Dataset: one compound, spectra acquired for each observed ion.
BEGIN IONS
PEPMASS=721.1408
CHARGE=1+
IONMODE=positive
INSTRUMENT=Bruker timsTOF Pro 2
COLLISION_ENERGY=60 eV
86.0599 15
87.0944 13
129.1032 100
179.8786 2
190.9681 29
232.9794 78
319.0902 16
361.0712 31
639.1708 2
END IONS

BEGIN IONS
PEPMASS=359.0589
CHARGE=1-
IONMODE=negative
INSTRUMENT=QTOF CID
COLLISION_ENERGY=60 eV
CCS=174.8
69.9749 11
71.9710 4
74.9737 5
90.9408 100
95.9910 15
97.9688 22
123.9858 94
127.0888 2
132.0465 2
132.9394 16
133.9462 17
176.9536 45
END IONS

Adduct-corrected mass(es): 360.0668 from 721.1408 as [2M+H]+, 360.0662 from 359.0589 as [M-H]-.
Formula	C13H17ClN4O4S
Fragments	from the [2M+H]+ precursor, 129.1032 C6H13N2O+, 86.0599 C4H8NO+
Smiles	CC(=O)N1CCN(C(=O)CCNC(=O)c2snc(O)c2Cl)CC1
